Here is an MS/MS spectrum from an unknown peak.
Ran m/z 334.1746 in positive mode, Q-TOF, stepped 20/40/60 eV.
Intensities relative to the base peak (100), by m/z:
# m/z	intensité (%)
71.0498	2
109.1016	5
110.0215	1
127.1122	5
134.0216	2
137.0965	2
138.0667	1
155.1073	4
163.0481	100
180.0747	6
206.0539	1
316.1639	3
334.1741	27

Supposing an [M+H]+ ion, M works out to 334.1746 - 1.0073 = 333.1673 Da.
Mass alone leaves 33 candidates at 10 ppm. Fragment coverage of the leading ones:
C15H22F3N3O2 +2.7 ppm, 100%
C13H19N9O2 +3.5 ppm, 100%
C13H27N5OS2 +4.9 ppm, 100%
C12H23N5O6 +7.5 ppm, 100%
C15H22F3N3O2 or C13H19N9O2? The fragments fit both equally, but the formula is C15H22F3N3O2 (+2.7 ppm, RDBE 5).
Fragments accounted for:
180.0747 C6H9F3N3+, loss of C9H14O2
163.0481 C6H6F3N2+, loss of C9H17NO2
155.1073 C9H15O2+, loss of C6H8F3N3
127.1122 C8H15O+, loss of C7H8F3N3O
109.1016 C8H13+, loss of C7H10F3N3O2
The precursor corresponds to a C15H22F3N3O2 species with structure CC(C)C1OCCCC1C(=O)NCc1cn(C)nc1C(F)(F)F.
